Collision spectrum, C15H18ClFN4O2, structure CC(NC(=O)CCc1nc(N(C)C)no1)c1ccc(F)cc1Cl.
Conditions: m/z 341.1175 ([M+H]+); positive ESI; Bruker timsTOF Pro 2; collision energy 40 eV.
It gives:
100.0401 59
101.0397 92
102.0466 58
121.0457 156
125.0354 29
137.0161 153
157.0223 999
168.0776 53
